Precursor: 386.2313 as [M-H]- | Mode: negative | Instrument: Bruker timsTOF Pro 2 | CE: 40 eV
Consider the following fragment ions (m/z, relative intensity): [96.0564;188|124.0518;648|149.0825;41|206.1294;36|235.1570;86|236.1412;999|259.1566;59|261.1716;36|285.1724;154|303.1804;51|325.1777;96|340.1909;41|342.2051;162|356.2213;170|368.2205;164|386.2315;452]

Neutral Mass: 387.2383
Formula: C19H29N7O2
Rdbe: 9
Smiles: Cc1n[nH]c(C2CN(c3cc(NC4CCCOC4C(C)C)ncn3)CCO2)n1
